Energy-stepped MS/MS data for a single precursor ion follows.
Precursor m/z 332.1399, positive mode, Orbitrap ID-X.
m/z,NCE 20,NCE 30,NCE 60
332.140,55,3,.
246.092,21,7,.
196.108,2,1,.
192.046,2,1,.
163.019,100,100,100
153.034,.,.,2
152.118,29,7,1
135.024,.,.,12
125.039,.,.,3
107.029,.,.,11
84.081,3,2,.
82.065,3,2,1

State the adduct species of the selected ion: [M+H]+. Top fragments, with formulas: 246.092 C14H13FNO2+; 163.019 C9H4FO2+; 152.118 C8H14N3+; 135.024 C8H4FO+; 107.029 C7H4F+. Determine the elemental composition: C17H18FN3O3. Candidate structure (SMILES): O=C(c1cc(F)cc2ccoc12)N1CCC(N2CCNC2=O)CC1.
